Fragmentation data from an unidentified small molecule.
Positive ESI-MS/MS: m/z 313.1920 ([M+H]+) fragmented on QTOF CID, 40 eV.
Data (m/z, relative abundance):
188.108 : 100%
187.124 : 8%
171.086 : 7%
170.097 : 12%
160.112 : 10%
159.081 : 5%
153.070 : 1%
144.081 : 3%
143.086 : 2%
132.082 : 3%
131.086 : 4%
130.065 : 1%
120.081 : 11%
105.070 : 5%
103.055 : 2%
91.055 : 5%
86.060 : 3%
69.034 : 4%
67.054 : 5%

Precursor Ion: C19H25N2O2+
Formula: C19H24N2O2
Smiles: O=C(CC1C=CCC1)NC(CN1CCCC1=O)c1ccccc1
